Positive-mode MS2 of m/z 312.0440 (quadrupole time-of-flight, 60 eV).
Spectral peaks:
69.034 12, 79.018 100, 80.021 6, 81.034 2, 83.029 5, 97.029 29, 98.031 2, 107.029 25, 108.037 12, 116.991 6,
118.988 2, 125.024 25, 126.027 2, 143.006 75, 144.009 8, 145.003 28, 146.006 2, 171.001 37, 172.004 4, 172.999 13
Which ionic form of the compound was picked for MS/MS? [M+H]+
Precursor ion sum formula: C14H12ClFNO4+
Determine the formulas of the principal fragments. 171.001 C8H5ClFO+; 143.006 C7H5ClF+; 125.024 C6H5O3+; 108.037 C7H5F+; 107.029 C7H4F+; 97.029 C5H5O2+; 79.018 C5H3O+; 69.034 C4H5O+
The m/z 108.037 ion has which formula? C7H5F+
The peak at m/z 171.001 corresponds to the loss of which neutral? C6H7NO3
Formula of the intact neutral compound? C14H11ClFNO4
Groups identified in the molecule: carboxylic acid; amide; benzene ring; furan; aryl fluoride; aryl chloride
Which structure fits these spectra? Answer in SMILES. Cc1cc(C(=O)NCc2ccc(C(=O)O)o2)c(Cl)cc1F
